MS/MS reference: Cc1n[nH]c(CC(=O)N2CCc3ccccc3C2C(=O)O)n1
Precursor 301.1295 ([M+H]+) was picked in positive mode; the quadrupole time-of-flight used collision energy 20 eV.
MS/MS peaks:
96.056=0.07 C4H6N3+
124.052=0.03 C5H6N3O+
132.082=0.98 C9H10N+
178.087=0.14 C10H12NO2+
255.125=1.00 C14H15N4O+
301.130=0.28 C15H17N4O3+
